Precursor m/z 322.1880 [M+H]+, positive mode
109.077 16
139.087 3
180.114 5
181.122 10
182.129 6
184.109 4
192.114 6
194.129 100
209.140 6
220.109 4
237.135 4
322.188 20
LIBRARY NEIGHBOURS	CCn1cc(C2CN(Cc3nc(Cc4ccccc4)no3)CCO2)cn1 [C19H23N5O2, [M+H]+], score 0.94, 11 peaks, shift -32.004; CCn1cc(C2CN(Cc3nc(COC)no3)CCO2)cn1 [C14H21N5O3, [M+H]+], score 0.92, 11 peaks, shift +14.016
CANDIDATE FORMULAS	C15H23N5O3 (+2.0 ppm), C9H24N9O2P (+5.2 ppm), C15H23F4N3 (-6.5 ppm); 16 CHNOPSFCl formulas within 10 ppm
FORMULA	C15H23N5O3
SMILES	CCn1cc(C2CN(Cc3nc(CCOC)no3)CCO2)cn1
INSTRUMENT	Bruker timsTOF Pro 2
COLLISION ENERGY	20 eV
CCS	169.2
